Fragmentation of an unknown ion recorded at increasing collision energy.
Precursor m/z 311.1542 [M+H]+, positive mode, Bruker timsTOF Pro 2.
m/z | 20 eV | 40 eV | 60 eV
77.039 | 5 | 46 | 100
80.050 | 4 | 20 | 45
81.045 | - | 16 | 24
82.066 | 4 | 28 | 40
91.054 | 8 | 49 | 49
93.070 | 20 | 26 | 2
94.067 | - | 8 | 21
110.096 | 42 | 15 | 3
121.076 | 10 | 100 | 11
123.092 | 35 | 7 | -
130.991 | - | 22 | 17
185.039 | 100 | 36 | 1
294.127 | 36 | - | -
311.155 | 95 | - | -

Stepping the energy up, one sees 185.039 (C7H9N2O2S+) lose its lead to 77.039 (C6H5+).
fragments	294.127 C14H20N3O2S+, 185.039 C7H9N2O2S+, 130.991 C3H3N2O2S+, 123.092 C7H11N2+, 121.076 C7H9N2+, 110.096 C7H12N+, 94.067 C6H8N+, 93.070 C7H9+
formula	C14H22N4O2S
smiles	NC1CC(NS(=O)(=O)c2cnn(CC3CC3)c2)C12CCC2
